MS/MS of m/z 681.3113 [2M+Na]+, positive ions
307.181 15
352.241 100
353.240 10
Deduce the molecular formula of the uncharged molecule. C15H19N7O2. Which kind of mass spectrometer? Bruker timsTOF Pro 2. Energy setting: 40 eV. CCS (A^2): 247.2.
